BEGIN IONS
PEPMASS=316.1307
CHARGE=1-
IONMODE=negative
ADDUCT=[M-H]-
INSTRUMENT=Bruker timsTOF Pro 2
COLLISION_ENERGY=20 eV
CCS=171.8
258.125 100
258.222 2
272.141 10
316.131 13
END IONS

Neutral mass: 317.1376. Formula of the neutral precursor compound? C16H19N3O4. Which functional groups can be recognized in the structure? carboxylic acid; amide; benzene ring; pyrazole. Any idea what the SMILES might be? CCn1nc(C)c(C(=O)Nc2cccc(OCC(=O)O)c2)c1C. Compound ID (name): 2-[3-(1-ethyl-3,5-dimethyl-1H-pyrazole-4-amido)phenoxy]acetic acid.
